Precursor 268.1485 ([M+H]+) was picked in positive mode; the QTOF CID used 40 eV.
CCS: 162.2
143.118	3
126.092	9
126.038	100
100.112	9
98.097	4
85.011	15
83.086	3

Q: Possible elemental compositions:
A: C13H21N3OS (+2.6 ppm), C9H21N3O6 (-6.8 ppm), C14H22NO2P (+9.0 ppm); 13 CHNOPSFCl formulas within 10 ppm
Q: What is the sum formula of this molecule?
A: C13H21N3OS
Q: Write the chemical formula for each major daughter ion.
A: 143.118 C7H15N2O+, 126.092 C7H12NO+, 126.038 C6H8NS+, 100.112 C6H14N+, 98.097 C6H12N+
Q: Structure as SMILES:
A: Cc1nc(C(C)NC(=O)N2CCCCCC2)cs1
